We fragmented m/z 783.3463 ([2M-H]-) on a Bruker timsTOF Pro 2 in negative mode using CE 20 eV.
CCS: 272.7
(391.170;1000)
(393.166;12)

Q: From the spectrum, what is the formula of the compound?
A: C20H28N2O4S
Q: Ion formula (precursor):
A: C40H55N4O8S2-
